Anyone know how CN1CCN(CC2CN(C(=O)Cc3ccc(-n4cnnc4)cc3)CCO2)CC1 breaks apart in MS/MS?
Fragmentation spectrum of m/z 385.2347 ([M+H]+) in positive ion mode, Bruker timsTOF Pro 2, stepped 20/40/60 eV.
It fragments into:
70.066 28 C4H8N+
97.077 25 C5H9N2+
98.085 30 C5H10N2+
100.077 67 C5H10NO+
113.108 42 C6H13N2+
131.061 115
139.124 69 C8H15N2+
158.072 58 C9H8N3+
186.067 124 C10H8N3O+
200.177 85 C10H22N3O+
343.214 25
358.225 279 C19H28N5O2+
385.235 999 C20H29N6O2+
Ion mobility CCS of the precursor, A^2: 181.6
